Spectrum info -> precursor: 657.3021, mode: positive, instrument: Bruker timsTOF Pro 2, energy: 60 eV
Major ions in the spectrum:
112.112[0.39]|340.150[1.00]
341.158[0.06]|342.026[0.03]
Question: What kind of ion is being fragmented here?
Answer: [2M+Na]+
Question: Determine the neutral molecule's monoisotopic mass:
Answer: 317.1562
Question: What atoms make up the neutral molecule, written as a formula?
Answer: C17H23N3OS
Question: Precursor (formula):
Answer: C34H46N6NaO2S2+
Question: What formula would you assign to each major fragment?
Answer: 112.112 C7H14N+
Question: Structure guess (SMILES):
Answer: CN(Cc1nnc(-c2cc3c(s2)CCCC3)o1)CC1CCC1
